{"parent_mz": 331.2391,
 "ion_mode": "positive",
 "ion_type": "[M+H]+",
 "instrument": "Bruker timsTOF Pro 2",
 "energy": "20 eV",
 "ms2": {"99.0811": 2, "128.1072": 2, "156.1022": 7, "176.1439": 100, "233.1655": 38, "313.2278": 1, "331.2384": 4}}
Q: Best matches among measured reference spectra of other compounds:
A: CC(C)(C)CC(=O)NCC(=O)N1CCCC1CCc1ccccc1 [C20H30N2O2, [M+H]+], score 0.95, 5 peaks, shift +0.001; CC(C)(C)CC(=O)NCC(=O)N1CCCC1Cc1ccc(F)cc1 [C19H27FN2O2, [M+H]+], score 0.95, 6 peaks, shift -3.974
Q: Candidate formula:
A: C20H30N2O2
Q: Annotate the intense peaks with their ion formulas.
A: 233.1655 C14H21N2O+; 176.1439 C12H18N+; 156.1022 C8H14NO2+
Q: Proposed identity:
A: 3,3-dimethyl-N-{2-[4-(2-methylphenyl)piperidin-1-yl]-2-oxoethyl}butanamide
Q: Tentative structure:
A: Cc1ccccc1C1CCN(C(=O)CNC(=O)CC(C)(C)C)CC1
